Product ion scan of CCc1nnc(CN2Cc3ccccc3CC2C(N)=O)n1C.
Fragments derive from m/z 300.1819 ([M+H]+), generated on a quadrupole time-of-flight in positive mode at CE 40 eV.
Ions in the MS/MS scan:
112.0874[48] (C5H10N3+)
124.0874[95] (C6H10N3+)
130.0656[89] (C9H8N+)
132.0816[1000] (C9H10N+)
144.0814[166] (C10H10N+)
